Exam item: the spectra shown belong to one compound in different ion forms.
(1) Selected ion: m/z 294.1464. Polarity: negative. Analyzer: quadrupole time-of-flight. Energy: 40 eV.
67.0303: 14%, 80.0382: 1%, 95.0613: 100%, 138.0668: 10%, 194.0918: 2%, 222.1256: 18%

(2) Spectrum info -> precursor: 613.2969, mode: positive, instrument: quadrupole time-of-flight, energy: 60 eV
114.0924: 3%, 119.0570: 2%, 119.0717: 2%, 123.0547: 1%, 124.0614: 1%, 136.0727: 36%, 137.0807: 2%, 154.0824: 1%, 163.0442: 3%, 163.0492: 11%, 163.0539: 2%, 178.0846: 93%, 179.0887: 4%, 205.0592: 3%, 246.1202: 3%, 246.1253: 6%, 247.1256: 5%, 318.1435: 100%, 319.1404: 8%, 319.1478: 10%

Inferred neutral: 295.1537 from 294.1464 as [M-H]-; 295.1538 from 613.2969 as [2M+Na]+
Q: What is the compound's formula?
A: C14H21N3O4
Q: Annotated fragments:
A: from the [2M+Na]+ precursor, 318.1435 C14H21N3NaO4+, 178.0846 C8H13NNaO2+, 163.0492 C8H7N2O2+, 136.0727 C6H11NNaO+, 114.0924 C6H12NO+
Q: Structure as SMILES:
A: CCn1cc(C(=O)N(CCC(=O)O)CC2CCCO2)cn1
